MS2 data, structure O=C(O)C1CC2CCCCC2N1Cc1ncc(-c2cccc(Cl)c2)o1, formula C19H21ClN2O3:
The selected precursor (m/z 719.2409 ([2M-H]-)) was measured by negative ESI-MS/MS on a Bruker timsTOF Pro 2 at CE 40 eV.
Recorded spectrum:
359.117[100] = C19H20ClN2O3-
178.006[19] = C9H5ClNO-
315.127[4] = C18H20ClN2O-
192.103[2]
Collision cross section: 257.1
